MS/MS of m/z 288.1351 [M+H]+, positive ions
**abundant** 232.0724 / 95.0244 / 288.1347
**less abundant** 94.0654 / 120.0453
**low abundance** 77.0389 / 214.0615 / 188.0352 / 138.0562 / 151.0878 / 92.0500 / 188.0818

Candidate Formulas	C9H23Cl2N5O (-0.5 ppm), C15H17N3O3 (+2.9 ppm), C7H22ClN7OS (-5.9 ppm), C10H17F4N3O2 (+7.4 ppm), C11H23ClFNO4 (-7.5 ppm); 28 CHNOPSFCl formulas within 10 ppm
Formula	C15H17N3O3
Diagnostic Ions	77.0389 = phenyl
Rdbe	9
Groups	carboxylic acid, amide, benzene ring, pyrazole
Smiles	CC(C)(C)n1cc(C(=O)Nc2ccc(C(=O)O)cc2)cn1
Instrument	Bruker timsTOF Pro 2
Collision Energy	20/40/60 eV combined
Ccs	175.8
